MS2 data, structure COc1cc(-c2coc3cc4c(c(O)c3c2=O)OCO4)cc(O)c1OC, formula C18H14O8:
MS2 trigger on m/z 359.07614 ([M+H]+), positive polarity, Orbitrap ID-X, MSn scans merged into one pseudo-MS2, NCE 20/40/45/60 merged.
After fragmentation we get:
m/z 359.07575 | 100.0; 344.05257 | 3.7; 343.04490 | 3.9; 326.04200 | 15.9; 315.05023 | 4.3; 299.05511 | 14.9; 298.04729 | 9.0; 284.03177 | 5.0; 270.05238 | 17.7; 269.04467 | 3.9; 256.03662 | 12.1; 241.04962 | 12.5; 181.01310 | 4.8; 164.04666 | 3.1; 128.06195 | 3.2; 119.04902 | 3.2.
